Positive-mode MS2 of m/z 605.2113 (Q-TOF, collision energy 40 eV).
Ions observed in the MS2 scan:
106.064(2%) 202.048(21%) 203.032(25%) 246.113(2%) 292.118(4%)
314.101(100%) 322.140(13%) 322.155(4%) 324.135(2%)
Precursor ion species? [2M+Na]+. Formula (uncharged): C15H17NO5. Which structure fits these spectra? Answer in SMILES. CC(NC(=O)C1COc2ccccc2O1)(C(=O)O)C1CC1.
